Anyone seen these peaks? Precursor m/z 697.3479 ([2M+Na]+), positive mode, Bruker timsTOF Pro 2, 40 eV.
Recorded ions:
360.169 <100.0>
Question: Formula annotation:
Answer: C20H23N3O2
Question: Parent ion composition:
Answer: C40H46N6NaO4+
Question: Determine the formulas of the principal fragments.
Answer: 360.169 C20H23N3NaO2+
